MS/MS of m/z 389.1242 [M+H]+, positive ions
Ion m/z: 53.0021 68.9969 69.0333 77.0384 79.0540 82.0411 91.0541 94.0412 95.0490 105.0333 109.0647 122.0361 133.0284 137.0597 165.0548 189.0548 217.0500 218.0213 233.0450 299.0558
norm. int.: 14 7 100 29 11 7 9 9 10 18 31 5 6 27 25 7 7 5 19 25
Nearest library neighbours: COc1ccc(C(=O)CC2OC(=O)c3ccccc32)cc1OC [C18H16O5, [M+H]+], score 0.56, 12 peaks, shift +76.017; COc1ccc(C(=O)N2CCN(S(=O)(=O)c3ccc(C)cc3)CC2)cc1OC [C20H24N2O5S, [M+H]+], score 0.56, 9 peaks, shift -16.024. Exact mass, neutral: 388.1158. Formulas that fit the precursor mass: C20H20O8 (+2.8 ppm), C18H22F2O5S (+3.4 ppm), C8H21ClF4N8OS (-3.7 ppm), C21H19ClF2N2O (+3.9 ppm); 80 CHNOPSFCl formulas within 5 ppm. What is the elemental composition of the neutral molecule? C20H20O8. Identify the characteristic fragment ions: 105.0333 = benzoyl; 77.0384 = phenyl. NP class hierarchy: Polyketides / Cyclic polyketides. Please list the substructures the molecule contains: ester, ketone, methoxy, benzene ring. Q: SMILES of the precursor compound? CC=Cc1occ(C(=O)c2c(OC)cc(OC)cc2C(=O)OC)c(=O)c1OC. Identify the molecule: 3-O-methylfunicone. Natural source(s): Talaromyces pinophilus. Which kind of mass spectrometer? Orbitrap ID-X. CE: 60% (normalized).
